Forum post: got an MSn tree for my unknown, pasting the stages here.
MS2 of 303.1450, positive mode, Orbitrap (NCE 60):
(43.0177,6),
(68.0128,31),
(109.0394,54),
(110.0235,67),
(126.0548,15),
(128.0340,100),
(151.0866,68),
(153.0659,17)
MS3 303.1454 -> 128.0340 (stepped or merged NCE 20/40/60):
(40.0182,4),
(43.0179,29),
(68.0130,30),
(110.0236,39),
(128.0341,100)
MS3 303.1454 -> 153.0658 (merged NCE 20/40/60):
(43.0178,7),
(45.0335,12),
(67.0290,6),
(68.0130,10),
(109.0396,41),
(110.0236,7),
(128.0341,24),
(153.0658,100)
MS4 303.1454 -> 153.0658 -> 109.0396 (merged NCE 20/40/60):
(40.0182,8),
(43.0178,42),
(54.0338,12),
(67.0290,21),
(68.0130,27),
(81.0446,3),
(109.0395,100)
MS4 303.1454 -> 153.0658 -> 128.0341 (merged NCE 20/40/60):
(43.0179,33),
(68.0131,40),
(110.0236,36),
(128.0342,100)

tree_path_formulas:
C15H19N4O3+ -(C8H10N2O)-> C7H9N2O2+ -(C2H4O)-> C5H5N2O+
Ionized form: [M+H]+. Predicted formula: C15H18N4O3. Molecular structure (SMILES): COc1ccnc(N2CCN(C(=O)c3ncoc3C)CC2)c1.
